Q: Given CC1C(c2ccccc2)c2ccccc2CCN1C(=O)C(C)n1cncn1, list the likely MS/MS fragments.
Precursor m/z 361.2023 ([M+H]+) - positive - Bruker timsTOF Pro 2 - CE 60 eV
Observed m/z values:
91.055 32 C7H7+
105.071 14 C8H9+
115.055 21 C9H7+
117.071 13 C9H9+
128.063 19 C10H8+
130.066 100 C9H8N+
178.078 19 C14H10+
203.086 16 C16H11+
204.094 35 C16H12+
206.097 19 C15H12N+
220.112 35 C16H14N+
221.121 25 C16H15N+
